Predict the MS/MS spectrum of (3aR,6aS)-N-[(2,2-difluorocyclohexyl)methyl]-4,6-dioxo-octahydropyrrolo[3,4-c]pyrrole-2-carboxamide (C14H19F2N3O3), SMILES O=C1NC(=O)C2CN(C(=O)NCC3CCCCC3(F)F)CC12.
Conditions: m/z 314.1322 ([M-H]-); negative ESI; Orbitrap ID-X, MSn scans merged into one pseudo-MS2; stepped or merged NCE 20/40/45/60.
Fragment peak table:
# strong, over 30%
139.0510 314.1314
# medium, 5 to 30%
41.9984 97.0168 110.0246 96.0091
# weak, up to 5%
112.0405 94.0298 165.0126
